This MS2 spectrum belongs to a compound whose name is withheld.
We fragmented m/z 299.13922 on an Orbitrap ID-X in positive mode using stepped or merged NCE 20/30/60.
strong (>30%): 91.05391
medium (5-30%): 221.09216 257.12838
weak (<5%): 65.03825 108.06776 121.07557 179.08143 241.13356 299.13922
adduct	[M+H]+
neutral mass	298.1317
neutral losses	C2H2O (ketene) to 257.12838, C6H6 (benzene) to 221.09216
formula	C17H18N2O3
groups	amide, benzene ring
smiles	CC(=O)Nc1ccc(NC(=O)COCc2ccccc2)cc1
